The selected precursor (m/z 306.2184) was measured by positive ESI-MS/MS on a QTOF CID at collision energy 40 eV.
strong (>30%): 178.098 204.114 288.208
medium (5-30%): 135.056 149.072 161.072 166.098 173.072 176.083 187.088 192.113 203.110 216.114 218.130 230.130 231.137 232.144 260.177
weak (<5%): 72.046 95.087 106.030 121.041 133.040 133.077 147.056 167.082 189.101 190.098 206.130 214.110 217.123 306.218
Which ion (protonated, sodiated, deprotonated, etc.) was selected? [M+H]+. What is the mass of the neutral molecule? 305.2103. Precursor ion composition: C17H28N3O2+. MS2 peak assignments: 288.208 C17H26N3O+, 260.177 C15H22N3O+, 204.114 C11H14N3O+, 187.088 C11H11N2O+, 178.098 C9H12N3O+, 161.072 C9H9N2O+, 149.072 C8H9N2O+, 135.056 C7H7N2O+. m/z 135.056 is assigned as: C7H7N2O+. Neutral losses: H2O (water) to 288.208. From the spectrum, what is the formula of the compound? C17H27N3O2. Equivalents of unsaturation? 6. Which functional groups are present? amide, alcohol, pyridine, piperidine. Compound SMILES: CN(C)C(=O)c1ccc(N2CCC(C(C)(C)C)C(O)C2)nc1. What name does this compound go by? 6-(4-tert-butyl-3-hydroxypiperidin-1-yl)-N,N-dimethylpyridine-3-carboxamide.
